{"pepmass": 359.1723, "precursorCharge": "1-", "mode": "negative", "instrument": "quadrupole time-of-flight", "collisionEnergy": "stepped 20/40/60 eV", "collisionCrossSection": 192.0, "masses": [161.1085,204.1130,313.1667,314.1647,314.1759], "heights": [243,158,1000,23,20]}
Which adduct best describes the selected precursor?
[M+HCOO]-
What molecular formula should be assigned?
C17H22N4O2
Note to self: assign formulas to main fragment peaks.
313.1667 C17H21N4O2-; 204.1130 C11H14N3O-; 161.1085 C10H13N2-
How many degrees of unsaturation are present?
9
Please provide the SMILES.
Cc1noc(C)c1CNC(=O)N1CCN(c2ccccc2)CC1
